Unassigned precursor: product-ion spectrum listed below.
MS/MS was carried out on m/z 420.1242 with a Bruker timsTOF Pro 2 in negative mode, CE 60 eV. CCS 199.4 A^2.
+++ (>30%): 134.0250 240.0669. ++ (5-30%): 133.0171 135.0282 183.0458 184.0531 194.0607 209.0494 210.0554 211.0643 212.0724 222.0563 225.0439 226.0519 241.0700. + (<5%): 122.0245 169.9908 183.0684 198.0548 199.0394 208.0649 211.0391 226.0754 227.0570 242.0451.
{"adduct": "[M-H]-", "formula": "C19H23N3O6S", "smiles": "CCN(CC)S(=O)(=O)c1ccc(O)c(NC(=O)c2cccc(OCC(N)=O)c2)c1", "name": "3-(carbamoylmethoxy)-N-[5-(diethylsulfamoyl)-2-hydroxyphenyl]benzamide"}
